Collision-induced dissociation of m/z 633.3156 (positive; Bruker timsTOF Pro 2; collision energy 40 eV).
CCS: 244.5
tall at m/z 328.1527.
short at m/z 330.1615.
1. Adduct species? [2M+Na]+
2. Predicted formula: C17H23NO4
3. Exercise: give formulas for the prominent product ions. 328.1527 C17H23NNaO4+
